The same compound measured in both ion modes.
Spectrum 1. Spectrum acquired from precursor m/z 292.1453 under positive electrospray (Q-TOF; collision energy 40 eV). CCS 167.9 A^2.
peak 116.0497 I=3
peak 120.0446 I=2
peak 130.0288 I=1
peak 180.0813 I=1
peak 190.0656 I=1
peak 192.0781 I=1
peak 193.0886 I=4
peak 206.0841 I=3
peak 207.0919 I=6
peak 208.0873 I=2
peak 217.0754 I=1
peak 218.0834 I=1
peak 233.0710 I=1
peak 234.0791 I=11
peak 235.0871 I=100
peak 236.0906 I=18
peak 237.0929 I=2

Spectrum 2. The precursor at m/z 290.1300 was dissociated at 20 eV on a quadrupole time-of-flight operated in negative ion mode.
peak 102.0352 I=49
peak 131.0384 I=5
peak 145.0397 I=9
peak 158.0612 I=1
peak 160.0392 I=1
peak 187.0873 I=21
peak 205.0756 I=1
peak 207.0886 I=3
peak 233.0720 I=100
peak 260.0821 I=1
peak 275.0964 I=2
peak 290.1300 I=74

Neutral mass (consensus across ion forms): 291.1380 from 292.1453 as [M+H]+, 291.1373 from 290.1300 as [M-H]-
From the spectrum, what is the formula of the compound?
C18H17N3O
Which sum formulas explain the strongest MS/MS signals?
from the [M+H]+ precursor, 235.0871 C15H11N2O+; 234.0791 C15H10N2O+; 207.0919 C14H11N2+; 206.0841 C14H10N2+; 193.0886 C14H11N+
What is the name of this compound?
2-{[(2-cyanophenyl)methyl]amino}-N-cyclopropylbenzamide
Please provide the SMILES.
c1ccc(C(=O)NC2CC2)c(NCc2ccccc2C#N)c1
